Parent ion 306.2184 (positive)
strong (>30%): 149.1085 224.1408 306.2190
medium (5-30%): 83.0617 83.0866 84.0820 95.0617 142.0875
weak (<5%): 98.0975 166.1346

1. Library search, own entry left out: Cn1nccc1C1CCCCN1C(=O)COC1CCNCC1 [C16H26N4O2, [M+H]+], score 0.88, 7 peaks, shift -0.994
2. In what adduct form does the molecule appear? [M+H]+
3. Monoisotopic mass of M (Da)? 305.2103
4. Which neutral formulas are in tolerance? C17H27N3O2 (+2.6 ppm), C14H31N3O2S (-8.4 ppm), C12H25F2N7 (-9.3 ppm); 9 CHNOPSFCl formulas within 10 ppm
5. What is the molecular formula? C17H27N3O2
6. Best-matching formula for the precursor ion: C17H28N3O2+
7. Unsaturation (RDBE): 6
8. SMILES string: Cn1nccc1C1CCCCN1C(=O)COC1CCCCC1
9. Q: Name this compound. 2-(cyclohexyloxy)-1-[2-(1-methyl-1H-pyrazol-5-yl)piperidin-1-yl]ethan-1-one
10. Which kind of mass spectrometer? Bruker timsTOF Pro 2
11. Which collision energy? stepped 20/40/60 eV
12. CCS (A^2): 178.9
